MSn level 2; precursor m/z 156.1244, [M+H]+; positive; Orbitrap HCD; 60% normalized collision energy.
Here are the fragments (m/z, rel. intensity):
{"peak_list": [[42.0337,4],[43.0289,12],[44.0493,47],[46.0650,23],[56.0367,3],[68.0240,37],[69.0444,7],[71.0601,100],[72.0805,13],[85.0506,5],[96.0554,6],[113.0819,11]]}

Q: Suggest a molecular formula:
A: C6H13N5
Q: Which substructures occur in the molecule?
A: guanidine
Q: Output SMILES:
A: CC1N=C(N)NC(N(C)C)=N1
Q: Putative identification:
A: (2R)-4-N,4-N,2-trimethyl-1,2-dihydro-1,3,5-triazine-4,6-diamine
